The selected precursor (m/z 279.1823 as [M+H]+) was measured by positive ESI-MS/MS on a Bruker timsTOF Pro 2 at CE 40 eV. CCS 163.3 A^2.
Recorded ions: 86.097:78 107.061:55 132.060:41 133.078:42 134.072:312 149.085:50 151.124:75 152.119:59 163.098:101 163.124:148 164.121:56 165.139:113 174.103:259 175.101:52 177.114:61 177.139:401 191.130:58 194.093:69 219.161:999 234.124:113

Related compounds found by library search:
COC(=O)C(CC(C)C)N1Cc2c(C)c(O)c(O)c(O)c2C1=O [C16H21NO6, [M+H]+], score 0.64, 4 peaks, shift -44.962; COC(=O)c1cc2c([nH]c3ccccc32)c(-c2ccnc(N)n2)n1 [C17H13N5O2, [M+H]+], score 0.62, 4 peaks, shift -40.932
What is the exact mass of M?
278.1743
Identify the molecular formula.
C14H22N4O2
MS2 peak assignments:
234.124 C12H16N3O2+, 219.161 C12H19N4+, 174.103 C10H12N3+, 163.098 C8H11N4+, 134.072 C7H8N3+
Losses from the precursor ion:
C2H7N (dimethylamine or ethylamine) to 234.124
Structural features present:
ester; methoxy; tertiary amine; piperazine; pyrimidine
Tentative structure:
CCN1C(C)CN(c2ccnc(C(=O)OC)n2)CC1C
